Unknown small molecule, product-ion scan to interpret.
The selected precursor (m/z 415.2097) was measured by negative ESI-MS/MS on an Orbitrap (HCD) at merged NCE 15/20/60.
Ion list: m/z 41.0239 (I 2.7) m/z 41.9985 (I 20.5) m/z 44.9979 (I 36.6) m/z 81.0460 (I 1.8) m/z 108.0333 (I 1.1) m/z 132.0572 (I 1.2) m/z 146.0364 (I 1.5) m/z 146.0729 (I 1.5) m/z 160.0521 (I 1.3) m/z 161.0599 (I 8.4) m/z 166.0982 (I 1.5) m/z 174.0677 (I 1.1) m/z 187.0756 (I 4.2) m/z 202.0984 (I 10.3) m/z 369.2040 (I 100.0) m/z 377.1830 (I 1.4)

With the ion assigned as [M+HCOO]-, the free molecule has mass 415.2097 - 44.9982 = 370.2115.
The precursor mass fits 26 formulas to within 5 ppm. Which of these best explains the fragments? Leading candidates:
C19H26N6O2 -0.6 ppm, 98%
C10H28FN10O2P -0.9 ppm, 90%
C14H27ClN10 +1.7 ppm, 98%
C16H27FN6O3 -3.7 ppm, 98%
Same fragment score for C19H26N6O2 and C14H27ClN10; reported formula C19H26N6O2 (error -0.6 ppm, RDBE 10).
Annotated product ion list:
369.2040 C19H25N6O2-, loss of formic acid from the adduct (CH2O2)
202.0984 C11H12N3O-, loss of C9H15N3O3
41.9985 CNO-, loss of C19H27N5O3; cyanate
Candidate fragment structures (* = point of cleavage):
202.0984 *C1CC(=O)N(C2CC2)C1c1ccnn1C
Candidate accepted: Cc1nn(C)c(C)c1CC(=O)NC1CC(=O)N(C2CC2)C1c1ccnn1C, C19H26N6O2.
